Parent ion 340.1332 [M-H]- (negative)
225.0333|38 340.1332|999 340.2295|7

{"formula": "C15H23N3O4S", "precursor_ion": "C15H22N3O4S-", "fragments": "225.0333 C9H9N2O3S-", "smiles": "CC1CN(C(=O)NCc2cccc(NS(C)(=O)=O)c2)CCCO1", "instrument": "Orbitrap ID-X", "collision_energy": "20% (normalized)"}
